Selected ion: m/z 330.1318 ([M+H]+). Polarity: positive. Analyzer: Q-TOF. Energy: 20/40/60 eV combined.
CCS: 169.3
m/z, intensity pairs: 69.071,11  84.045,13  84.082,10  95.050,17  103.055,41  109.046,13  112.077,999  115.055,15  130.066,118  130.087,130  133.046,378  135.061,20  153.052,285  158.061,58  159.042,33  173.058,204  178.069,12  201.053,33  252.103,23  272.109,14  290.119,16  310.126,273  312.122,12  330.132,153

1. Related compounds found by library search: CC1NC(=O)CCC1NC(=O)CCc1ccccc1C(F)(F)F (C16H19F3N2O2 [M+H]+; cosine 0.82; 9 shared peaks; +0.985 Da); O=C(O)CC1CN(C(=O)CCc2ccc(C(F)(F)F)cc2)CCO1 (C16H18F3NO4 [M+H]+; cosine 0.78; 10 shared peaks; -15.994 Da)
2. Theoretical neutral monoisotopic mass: 329.1239
3. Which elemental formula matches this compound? C16H18F3NO3
4. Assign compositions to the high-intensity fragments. 310.126 C16H18F2NO3+, 173.058 C9H8F3+, 159.042 C8H6F3+, 130.087 C6H12NO2+, 112.077 C6H10NO+
5. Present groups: carboxylic acid, amide, benzene ring, trifluoromethyl
6. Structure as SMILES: O=C(CCc1ccccc1C(F)(F)F)NC1CCC(C(=O)O)C1
